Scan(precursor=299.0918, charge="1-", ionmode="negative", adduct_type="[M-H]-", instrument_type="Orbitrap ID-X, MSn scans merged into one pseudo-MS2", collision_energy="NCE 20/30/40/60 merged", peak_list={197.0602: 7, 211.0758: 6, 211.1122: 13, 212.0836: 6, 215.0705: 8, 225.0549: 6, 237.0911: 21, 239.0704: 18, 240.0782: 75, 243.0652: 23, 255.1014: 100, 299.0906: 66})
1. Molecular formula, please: C17H16O5
2. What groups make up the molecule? lactone, phenol, benzene ring
3. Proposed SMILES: Cc1cc(O)c(C)c2c1Oc1c(C)c(O)cc(C)c1C(=O)O2
